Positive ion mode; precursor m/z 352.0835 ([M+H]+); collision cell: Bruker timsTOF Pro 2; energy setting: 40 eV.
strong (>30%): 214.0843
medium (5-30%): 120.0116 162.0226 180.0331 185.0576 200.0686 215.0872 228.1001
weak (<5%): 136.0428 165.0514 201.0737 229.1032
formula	C14H16F3NO4S
groups	carboxylic acid; tertiary amine; benzene ring; trifluoromethyl
smiles	c1(C(F)(F)F)ccc2c(c1)CN(CCS(=O)(=O)CC(=O)O)CC2
